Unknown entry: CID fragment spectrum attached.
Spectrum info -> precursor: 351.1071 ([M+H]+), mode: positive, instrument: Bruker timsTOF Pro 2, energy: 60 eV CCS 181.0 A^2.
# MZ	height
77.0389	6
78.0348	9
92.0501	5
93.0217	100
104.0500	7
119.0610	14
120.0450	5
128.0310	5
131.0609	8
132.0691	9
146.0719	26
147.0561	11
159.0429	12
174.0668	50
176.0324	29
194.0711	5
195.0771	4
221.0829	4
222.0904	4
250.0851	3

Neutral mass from [M+H]+: 351.1071 - 1.0073 = 350.0998 Da.
Elemental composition C16H13F3N4O2 (+2.2 ppm, RDBE 11), picked from 108 formulas within 10 ppm.
Going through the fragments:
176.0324 C7H5F3NO+, loss of C9H9N3O
131.0609 C8H7N2+, loss of C8H7F3N2O2
128.0310 C6H4F2N+, loss of C10H10FN3O2
77.0389 C6H5+, loss of C10H9F3N4O2; phenyl
Substructure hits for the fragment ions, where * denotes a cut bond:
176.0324 *c1cccc(OCC(F)(F)F)n1
131.0609 *c1cc2[nH]ncc2cc1C
Conclusion: N-(5-methyl-1H-indazol-6-yl)-6-(2,2,2-trifluoroethoxy)pyridine-2-carboxamide, C16H13F3N4O2, Cc1cc2cn[nH]c2cc1NC(=O)c1cccc(OCC(F)(F)F)n1.
